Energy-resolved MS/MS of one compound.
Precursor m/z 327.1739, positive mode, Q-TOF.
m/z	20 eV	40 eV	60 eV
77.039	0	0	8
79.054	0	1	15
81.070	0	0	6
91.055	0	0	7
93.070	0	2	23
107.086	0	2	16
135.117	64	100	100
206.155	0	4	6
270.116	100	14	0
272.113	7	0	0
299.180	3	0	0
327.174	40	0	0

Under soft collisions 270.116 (C13H20NO3S+) leads; under hard collisions 135.117 (C10H15+) leads.
adduct: [M+H]+
fragments: 270.116 C13H20NO3S+, 135.117 C10H15+, 107.086 C8H11+, 93.070 C7H9+, 79.054 C6H7+
formula: C16H26N2O3S
smiles: O=C(NCCS(=O)(=O)NC1CC1)C12CC3CC(CC(C3)C1)C2
